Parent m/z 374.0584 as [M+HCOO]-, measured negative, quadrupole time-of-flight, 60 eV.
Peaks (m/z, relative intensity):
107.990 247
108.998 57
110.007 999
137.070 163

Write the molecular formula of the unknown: C13H16ClN3O3S
SMILES: O=C(NCCCN1C(=O)CCC1=O)NCc1ccc(Cl)s1
